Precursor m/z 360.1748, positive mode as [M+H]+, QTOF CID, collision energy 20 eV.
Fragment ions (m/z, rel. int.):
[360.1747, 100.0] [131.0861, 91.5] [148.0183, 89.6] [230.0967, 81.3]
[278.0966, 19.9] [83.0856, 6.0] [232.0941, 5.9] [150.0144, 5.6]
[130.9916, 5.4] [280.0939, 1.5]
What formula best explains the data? C19H25N3O2S. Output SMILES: Cc1ccc2c(c1)CCC2NS(=O)(=O)c1cnn(C2CCCCC2)c1.
